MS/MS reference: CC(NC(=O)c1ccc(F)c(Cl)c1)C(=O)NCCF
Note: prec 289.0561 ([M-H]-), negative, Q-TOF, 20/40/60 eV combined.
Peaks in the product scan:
peak_mz & Relative intensity \\
289.0565 & 8 \\
269.0499 & 100 \\
241.0189 & 2 \\
239.0389 & 2 \\
226.0081 & 17 \\
224.0157 & 7 \\
200.0283 & 6 \\
198.0127 & 7 \\
188.0391 & 3 \\
182.9890 & 2 \\
171.9972 & 3 \\
164.0518 & 3 \\
139.0514 & 11 \\
128.9914 & 6 \\
111.0201 & 3 \\
